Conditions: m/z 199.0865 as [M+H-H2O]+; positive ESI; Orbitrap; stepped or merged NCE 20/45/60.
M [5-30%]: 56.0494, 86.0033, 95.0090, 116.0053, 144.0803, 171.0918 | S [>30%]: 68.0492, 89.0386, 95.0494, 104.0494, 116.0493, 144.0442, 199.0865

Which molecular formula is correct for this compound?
C12H12N2O2
Canonical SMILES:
CCc1[nH]c(-c2ccccc2)nc1C(=O)O
